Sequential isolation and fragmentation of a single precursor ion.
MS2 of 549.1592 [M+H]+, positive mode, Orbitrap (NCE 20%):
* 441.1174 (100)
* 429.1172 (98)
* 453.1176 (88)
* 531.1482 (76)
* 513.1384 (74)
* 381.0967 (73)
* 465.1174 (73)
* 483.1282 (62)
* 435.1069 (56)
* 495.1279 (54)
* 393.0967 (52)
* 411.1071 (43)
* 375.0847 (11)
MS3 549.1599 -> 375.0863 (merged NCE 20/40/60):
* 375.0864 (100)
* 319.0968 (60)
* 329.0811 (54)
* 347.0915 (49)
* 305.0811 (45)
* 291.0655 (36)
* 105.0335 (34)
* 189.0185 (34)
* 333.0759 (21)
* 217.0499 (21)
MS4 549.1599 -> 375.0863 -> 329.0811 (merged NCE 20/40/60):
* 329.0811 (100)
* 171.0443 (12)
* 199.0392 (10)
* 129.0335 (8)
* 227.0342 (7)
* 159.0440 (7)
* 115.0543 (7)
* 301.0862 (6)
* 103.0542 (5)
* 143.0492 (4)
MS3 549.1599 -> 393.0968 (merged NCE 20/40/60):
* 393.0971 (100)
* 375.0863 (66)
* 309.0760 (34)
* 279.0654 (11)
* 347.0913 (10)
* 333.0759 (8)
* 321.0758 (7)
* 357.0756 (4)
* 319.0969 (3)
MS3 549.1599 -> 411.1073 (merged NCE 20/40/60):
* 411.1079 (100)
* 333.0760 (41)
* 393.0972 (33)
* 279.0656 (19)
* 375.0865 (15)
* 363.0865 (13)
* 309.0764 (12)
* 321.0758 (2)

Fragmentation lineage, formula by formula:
C26H29O13+ -(C4H14O7)-> C22H15O6+ -(CH2O2)-> C21H13O4+
C26H29O13+ -(C4H12O6)-> C22H17O7+
C26H29O13+ -(C4H10O5)-> C22H19O8+
{"formula": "C26H28O13", "class": "Flavonoid glycosides", "np_class": "Shikimates and Phenylpropanoids > Flavonoids", "smiles": "O=c1cc(-c2ccccc2)oc2c(C3OCC(O)C(O)C3O)c(O)c(C3OC(CO)C(O)C(O)C3O)c(O)c12", "name": "Chrysin 6-C-glucoside 8-C-arabinoside"}
